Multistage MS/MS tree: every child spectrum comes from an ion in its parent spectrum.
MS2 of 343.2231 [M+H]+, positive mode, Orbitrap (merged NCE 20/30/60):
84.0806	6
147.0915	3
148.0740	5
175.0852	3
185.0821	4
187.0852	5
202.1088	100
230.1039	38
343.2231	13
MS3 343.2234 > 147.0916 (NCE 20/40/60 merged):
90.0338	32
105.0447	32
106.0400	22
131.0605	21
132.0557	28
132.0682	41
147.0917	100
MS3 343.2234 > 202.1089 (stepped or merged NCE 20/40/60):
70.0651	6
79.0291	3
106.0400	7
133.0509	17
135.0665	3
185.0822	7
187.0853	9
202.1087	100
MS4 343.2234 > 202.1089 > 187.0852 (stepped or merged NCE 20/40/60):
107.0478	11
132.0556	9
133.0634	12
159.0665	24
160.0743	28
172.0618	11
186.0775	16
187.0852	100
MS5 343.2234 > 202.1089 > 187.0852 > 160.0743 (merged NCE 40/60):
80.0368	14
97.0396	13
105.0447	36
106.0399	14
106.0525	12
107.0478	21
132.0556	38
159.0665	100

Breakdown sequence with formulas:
C18H27N6O+ -(C9H16N4O)-> C9H11N2+
C18H27N6O+ -(C8H15NO)-> C10H12N5+ -(CH3)-> C9H9N5+ -(CHN)-> C8H8N4+
{"formula": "C18H26N6O", "smiles": "Cn1cnc2c(N3CCCC3C(=O)NCC3CCCCC3)ncnc21"}
